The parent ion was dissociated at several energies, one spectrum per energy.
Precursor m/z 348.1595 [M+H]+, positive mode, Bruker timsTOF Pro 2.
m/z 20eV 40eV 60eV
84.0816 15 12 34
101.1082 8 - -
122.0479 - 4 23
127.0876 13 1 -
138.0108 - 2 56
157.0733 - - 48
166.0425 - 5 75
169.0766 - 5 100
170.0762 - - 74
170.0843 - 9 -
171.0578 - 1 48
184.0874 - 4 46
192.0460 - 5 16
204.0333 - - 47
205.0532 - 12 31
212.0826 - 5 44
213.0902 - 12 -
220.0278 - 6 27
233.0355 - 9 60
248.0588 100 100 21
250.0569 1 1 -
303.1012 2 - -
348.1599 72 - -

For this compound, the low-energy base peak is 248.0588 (C12H11ClN3O+) and the high-energy base peak is 169.0766 (C11H9N2+).
1. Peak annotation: 248.0588 C12H11ClN3O+, 233.0355 C11H8ClN3O+, 220.0278 C10H7ClN3O+, 212.0826 C12H10N3O+, 205.0532 C11H10ClN2+, 204.0333 C10H7ClN3+, 184.0874 C11H10N3+, 169.0766 C11H9N2+
2. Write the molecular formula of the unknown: C17H22ClN5O
3. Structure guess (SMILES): C(=O)(Nc1cnn(-c2ccccc2Cl)c1CC)N1CC(N(C)C)C1
4. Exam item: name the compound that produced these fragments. N-[1-(2-chlorophenyl)-5-ethyl-1H-pyrazol-4-yl]-3-(dimethylamino)azetidine-1-carboxamide
